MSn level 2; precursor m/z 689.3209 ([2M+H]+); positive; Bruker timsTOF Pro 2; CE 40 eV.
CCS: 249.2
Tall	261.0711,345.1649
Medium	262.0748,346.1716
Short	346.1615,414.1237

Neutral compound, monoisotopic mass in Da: 344.1570
Proposed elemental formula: C16H25FN2O3S
